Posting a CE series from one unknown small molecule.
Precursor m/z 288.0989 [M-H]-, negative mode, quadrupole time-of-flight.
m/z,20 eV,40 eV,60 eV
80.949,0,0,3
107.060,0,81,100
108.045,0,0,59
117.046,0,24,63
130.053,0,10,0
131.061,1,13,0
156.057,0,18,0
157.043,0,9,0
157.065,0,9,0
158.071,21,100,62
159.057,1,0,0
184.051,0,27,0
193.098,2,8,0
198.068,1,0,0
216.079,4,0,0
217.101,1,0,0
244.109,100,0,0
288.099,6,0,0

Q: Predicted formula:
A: C14H15N3O4
Q: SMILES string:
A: CCOCC(=O)Nc1cccc(-n2ccc(C(=O)O)n2)c1
